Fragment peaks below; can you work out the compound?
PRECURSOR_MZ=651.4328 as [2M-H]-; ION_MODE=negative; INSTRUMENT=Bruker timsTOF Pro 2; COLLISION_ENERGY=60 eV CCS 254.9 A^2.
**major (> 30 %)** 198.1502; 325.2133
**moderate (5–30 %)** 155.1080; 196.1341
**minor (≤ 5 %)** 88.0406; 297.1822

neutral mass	326.2206
precursor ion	C34H59N4O8-
formula	C17H30N2O4
rdbe	4
name	2-[methyl({4-[1-(2-methylpropyl)cyclobutanecarbonyl]morpholin-2-yl}methyl)amino]acetic acid
smiles	CC(C)CC1(C(=O)N2CCOC(CN(C)CC(=O)O)C2)CCC1
